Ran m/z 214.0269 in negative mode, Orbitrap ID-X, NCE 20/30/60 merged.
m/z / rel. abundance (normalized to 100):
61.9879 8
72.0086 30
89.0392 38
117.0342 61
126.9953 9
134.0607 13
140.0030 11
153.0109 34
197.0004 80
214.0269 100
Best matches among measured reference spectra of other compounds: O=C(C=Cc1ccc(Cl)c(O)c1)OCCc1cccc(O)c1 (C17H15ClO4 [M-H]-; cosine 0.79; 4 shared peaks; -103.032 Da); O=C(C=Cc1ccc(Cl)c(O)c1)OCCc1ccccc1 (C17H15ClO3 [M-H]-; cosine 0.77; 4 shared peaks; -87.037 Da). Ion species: [M-H]-. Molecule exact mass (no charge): 215.0349. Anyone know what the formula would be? C9H10ClNO3. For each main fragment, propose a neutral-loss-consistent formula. 197.0004 C9H6ClO3-, 153.0109 C8H6ClO-, 140.0030 C7H5ClO-, 134.0607 C8H8NO-, 126.9953 C6H4ClO-, 117.0342 C8H5O-, 89.0392 C7H5-, 72.0086 C2H2NO2-. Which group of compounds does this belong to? Organic acids and derivatives > Carboxylic acids and derivatives > Amino acids, peptides, and analogues. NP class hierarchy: Amino acids and Peptides; Small peptides. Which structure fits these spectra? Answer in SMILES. NC(Cc1ccc(O)c(Cl)c1)C(=O)O. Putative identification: 3-Chloro-L-tyrosine. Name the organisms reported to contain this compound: Homo sapiens.
